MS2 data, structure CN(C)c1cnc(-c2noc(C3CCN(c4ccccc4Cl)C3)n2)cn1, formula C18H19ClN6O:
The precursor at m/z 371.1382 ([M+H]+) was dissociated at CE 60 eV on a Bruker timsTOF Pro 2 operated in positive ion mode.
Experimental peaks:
95.061:18[C5H7N2+] 111.000:48[C6H4Cl+] 130.066:13[C9H8N+] 138.011:100[C7H5ClN+] 140.027:12[C7H7ClN+] 143.074:14[C10H9N+] 180.058:30[C10H11ClN+]
Collision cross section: 188.3
